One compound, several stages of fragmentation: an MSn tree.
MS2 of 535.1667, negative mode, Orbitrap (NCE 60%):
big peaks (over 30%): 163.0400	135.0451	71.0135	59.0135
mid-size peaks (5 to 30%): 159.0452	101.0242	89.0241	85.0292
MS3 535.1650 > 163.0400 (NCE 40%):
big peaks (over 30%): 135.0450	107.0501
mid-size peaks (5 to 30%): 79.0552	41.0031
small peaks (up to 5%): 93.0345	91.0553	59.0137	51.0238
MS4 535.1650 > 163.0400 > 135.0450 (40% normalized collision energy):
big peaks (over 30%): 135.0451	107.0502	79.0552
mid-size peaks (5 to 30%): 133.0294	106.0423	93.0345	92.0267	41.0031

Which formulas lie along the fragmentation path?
C22H31O15- -(C13H24O12)-> C9H7O3- -(CO)-> C8H7O2-
- State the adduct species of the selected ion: [M+HCOO]-
- Elemental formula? C21H30O13
- Compound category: Terpene glycosides
- What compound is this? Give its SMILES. CC1=CC(=O)C2(OC3OC(C)C(O)C(O)C3O)C=COC(OC3OC(CO)C(O)C(O)C3O)C12
- Library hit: Teucardoside
- Which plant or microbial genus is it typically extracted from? Teucrium
